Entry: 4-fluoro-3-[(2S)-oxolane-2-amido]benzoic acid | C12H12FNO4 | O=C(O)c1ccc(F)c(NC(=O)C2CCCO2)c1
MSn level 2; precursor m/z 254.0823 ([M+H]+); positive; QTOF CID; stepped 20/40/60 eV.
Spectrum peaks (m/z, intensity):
71.0496, 100; 154.0303, 6; 106.0293, 4; 166.0305, 4; 83.0292, 3; 99.0238, 3; 156.0457, 2; 78.0341, 2; 236.0738, 2
CCS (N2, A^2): 156.4
